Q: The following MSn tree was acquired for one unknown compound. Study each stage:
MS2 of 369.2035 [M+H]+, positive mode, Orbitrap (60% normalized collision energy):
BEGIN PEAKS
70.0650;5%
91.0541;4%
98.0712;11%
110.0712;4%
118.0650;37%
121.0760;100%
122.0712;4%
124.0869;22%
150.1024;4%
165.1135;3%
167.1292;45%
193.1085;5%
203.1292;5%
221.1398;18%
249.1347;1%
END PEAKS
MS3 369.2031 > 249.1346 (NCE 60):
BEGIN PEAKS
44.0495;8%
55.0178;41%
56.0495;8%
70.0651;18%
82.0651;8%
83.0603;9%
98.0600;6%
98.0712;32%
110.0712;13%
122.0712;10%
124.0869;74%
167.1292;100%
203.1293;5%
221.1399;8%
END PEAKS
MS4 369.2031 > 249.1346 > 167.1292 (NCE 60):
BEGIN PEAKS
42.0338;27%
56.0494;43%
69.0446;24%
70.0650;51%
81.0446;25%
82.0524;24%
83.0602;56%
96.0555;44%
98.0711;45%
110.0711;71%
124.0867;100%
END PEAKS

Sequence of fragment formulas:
C19H25N6O2+ -(C7H8N2)-> C12H17N4O2+ -(C4H2O2)-> C8H15N4+
What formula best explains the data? C19H24N6O2. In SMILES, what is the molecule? CN1C(=O)CC(C(=O)N2CCN(c3nccn3C)CC2)C1c1cccnc1.
